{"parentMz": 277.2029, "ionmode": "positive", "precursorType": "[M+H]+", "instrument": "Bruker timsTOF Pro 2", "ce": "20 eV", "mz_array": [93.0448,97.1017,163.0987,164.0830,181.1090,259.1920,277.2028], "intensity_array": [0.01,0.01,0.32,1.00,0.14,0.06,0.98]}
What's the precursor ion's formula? C15H25N4O+
Molecular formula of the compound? C15H24N4O
Annotated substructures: amide, secondary amine, pyrimidine
Give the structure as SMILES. Cc1nccc(C(=O)NCCNC2CCCCCC2)n1
